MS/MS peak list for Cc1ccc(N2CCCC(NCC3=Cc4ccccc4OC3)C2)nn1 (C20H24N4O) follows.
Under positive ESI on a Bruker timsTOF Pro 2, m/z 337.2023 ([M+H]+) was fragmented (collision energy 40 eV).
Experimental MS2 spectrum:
| MZ | intensity | annotation |
| :-: | :-: | :-: |
| 91.055 | 3 | C7H7+ |
| 115.055 | 12 | C9H7+ |
| 117.070 | 18 | C9H9+ |
| 127.055 | 3 | C10H7+ |
| 145.065 | 100 | C10H9O+ |
| 176.118 | 3 | C10H14N3+ |
